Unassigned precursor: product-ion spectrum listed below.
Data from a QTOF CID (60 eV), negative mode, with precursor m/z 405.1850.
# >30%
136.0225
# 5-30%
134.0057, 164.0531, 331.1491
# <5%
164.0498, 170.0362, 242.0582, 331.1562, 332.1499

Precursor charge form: [M+HCOO]-. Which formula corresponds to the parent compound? C20H28N2O2S. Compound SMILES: CC(C)(C)C(=O)N1CCC(C(=O)NC2CCSc3ccccc32)CC1.
